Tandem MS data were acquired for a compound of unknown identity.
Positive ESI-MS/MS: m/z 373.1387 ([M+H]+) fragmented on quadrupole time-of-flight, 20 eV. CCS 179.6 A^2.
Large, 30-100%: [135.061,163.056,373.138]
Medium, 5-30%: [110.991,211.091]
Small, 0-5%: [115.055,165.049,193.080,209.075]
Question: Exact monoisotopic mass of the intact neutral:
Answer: 372.1308
Question: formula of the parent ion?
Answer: C20H22FN2O2S+
Question: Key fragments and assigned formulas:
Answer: 193.080 C10H13N2S+, 163.056 C10H8FO+, 135.061 C9H8F+
Question: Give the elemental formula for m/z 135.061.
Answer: C9H8F+
Question: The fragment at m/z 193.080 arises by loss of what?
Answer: C10H9FO2
Question: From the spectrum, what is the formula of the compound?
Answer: C20H21FN2O2S
Question: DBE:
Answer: 11
Question: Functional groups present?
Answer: amide; benzene ring; thiophene; aryl fluoride
Question: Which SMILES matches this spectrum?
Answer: O=C(c1ccsc1)N1CCCN(C(=O)C2(c3ccc(F)cc3)CC2)CC1
Question: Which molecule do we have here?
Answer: 1-[1-(4-fluorophenyl)cyclopropanecarbonyl]-4-(thiophene-3-carbonyl)-1,4-diazepane
